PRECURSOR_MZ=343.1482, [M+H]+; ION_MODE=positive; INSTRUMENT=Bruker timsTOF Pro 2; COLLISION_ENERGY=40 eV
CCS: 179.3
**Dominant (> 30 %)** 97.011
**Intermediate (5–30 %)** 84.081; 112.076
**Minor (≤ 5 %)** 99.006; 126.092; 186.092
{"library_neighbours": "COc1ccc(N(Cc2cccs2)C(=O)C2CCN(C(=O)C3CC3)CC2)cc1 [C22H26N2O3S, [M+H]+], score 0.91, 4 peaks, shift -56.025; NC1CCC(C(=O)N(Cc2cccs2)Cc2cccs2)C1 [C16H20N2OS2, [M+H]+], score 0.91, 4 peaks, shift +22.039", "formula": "C19H22N2O2S", "smiles": "CC(=O)N1CCC(C(=O)N(Cc2ccsc2)c2ccccc2)CC1"}
